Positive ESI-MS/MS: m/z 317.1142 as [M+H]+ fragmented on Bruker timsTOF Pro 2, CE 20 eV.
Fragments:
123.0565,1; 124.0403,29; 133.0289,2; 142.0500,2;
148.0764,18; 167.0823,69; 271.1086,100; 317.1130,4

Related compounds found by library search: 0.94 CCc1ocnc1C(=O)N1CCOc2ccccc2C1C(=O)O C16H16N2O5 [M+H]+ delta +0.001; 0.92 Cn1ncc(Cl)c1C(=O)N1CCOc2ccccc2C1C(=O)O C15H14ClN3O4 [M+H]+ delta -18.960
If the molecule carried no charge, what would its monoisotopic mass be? 316.1059
Which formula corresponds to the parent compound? C16H16N2O5
Compound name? 4-(2,5-dimethyl-1,3-oxazole-4-carbonyl)-2,3,4,5-tetrahydro-1,4-benzoxazepine-5-carboxylic acid
2D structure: Cc1nc(C(=O)N2CCOc3ccccc3C2C(=O)O)c(C)o1
